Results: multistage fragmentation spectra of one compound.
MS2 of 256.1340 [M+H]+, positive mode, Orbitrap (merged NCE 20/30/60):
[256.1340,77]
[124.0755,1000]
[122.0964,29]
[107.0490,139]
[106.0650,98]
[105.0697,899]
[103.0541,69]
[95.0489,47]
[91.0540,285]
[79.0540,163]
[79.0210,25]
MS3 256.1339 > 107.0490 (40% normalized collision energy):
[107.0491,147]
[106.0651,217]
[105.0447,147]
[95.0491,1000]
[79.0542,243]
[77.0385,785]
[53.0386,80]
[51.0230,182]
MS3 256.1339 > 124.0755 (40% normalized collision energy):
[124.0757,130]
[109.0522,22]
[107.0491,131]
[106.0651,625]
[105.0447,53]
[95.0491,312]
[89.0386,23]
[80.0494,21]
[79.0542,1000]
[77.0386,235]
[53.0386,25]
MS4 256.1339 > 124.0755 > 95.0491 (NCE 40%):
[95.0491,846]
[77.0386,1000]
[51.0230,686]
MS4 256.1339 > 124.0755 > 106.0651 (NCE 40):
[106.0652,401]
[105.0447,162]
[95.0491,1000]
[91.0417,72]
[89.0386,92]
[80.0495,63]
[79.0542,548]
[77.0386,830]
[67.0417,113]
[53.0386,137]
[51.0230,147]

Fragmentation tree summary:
C16H18NO2+ -(C9H11NO)-> C7H7O+
C16H18NO2+ -(C9H8O)-> C7H10NO+ -(CH3N)-> C6H7O+
C16H18NO2+ -(C9H8O)-> C7H10NO+ -(H2O)-> C7H8N+
{"formula": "C16H17NO2", "smiles": "Cc1ccc(O)c(NC(=O)CCc2ccccc2)c1", "name": "N-(2-hydroxy-5-methylphenyl)-3-phenylpropanamide"}
